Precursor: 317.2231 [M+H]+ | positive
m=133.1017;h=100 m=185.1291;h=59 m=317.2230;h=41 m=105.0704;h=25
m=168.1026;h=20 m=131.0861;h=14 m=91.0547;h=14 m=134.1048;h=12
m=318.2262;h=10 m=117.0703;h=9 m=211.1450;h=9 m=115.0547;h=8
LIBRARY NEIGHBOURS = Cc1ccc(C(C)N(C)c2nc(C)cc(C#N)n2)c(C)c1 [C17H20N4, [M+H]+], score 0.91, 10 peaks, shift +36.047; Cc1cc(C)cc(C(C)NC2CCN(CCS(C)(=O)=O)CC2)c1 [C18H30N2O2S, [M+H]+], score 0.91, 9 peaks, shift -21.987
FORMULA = C19H28N2O2
PRECURSOR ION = C19H29N2O2+
FRAGMENTS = 185.1291 C9H17N2O2+, 133.1017 C10H13+, 105.0704 C8H9+
DIAGNOSTIC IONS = 91.0547 = benzyl/tropylium
SMILES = C1COCCC12CCN(C(=O)NC(C)c1cc(C)ccc1C)C2
NAME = N-[1-(2,5-dimethylphenyl)ethyl]-8-oxa-2-azaspiro[4.5]decane-2-carboxamide
INSTRUMENT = Bruker timsTOF Pro 2
COLLISION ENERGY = 20/40/60 eV combined
CCS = 183.1
